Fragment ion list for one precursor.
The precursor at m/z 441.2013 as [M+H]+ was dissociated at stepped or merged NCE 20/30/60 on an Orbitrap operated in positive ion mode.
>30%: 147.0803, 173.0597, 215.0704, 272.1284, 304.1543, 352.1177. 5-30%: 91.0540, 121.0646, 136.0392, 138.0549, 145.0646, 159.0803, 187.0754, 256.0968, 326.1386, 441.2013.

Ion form [M+H]+; neutral M computed as 441.2013 - 1.0073 = 440.1940.
Candidates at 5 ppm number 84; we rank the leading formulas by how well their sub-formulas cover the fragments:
C18H29N6O5P +0.7 ppm, 100%
C24H28N2O6 -1.6 ppm, 100%
C17H25FN8O5 +1.9 ppm, 100%
Tied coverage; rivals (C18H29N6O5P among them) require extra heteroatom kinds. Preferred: C24H28N2O6, -1.6 ppm, RDBE 12.
Subformula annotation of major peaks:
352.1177 C20H18NO5+, loss of C4H11NO
326.1386 C19H20NO4+, loss of C5H9NO2
304.1543 C17H22NO4+, loss of C7H7NO2
272.1284 C16H18NO3+, loss of C8H11NO3
215.0704 C13H11O3+, loss of C11H18N2O3
173.0597 C11H9O2+, loss of C13H20N2O4
147.0803 C10H11O+, loss of C14H18N2O5
Fragment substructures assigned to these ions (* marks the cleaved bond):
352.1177 *C(=O)C1CCC(=O)N(c2ccc3c(c2)OCO3)C1c1ccc(OC)cc1
326.1386 *C1CCC(=O)N(c2ccc3c(c2)OCO3)C1c1ccc(OC)cc1
304.1543 *C(=O)CCC(C(=O)NCCCOC)C(*)c1ccc(OC)cc1
Result: 1-(2H-1,3-BENZODIOXOL-5-YL)-2-(4-METHOXYPHENYL)-N-(3-METHOXYPROPYL)-6-OXOPIPERIDINE-3-CARBOXAMIDE | C24H28N2O6 | N(CCCOC)C(=O)C1CCC(=O)N(c2ccc3c(c2)OCO3)C1c1ccc(OC)cc1
